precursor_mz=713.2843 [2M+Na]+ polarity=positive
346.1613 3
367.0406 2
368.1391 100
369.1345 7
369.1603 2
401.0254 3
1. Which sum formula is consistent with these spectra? C18H20FN3O3
2. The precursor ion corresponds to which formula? C36H40F2N6NaO6+
3. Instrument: Bruker timsTOF Pro 2
4. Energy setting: 20 eV
